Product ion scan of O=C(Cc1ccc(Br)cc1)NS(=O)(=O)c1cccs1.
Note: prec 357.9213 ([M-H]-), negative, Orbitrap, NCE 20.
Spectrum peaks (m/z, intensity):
357.9207	100
168.9651	3
161.9682	15
78.9183	3
